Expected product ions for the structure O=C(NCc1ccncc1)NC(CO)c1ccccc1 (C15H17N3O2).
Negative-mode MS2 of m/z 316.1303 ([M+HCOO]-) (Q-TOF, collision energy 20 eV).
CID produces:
ProductMz, abundance
104.049, 0.03
105.045, 0.08
111.042, 0.03
118.066, 0.15
132.045, 0.08
133.040, 0.99
149.074, 0.03
240.114, 1.00
241.124, 0.03
252.112, 0.15
270.123, 0.23
